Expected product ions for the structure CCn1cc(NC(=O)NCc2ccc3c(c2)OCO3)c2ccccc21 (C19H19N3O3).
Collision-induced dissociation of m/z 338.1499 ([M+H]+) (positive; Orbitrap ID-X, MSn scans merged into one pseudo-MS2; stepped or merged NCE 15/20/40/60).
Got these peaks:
135.0437 [100], 51.0229 [42], 216.1131 [32], 77.0385 [31], 338.1494 [19], 160.0994 [16],
161.1069 [16], 95.0490 [10], 105.0333 [9], 187.0865 [9], 132.0680 [8], 79.0540 [8]
